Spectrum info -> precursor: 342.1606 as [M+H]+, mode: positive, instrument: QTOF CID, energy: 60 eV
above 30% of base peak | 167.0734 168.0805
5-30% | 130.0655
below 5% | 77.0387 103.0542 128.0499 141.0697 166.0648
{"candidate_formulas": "C12H28N3O4PS (-1.4 ppm), C22H19N3O (+1.5 ppm), C12H25F2N5S2 (+4.0 ppm), C17H25FNO3P (-6.7 ppm); 43 CHNOPSFCl formulas within 10 ppm", "formula": "C22H19N3O", "smiles": "O=C(Cc1c[nH]c2ccccc12)NC(c1ccccc1)c1ccccn1"}
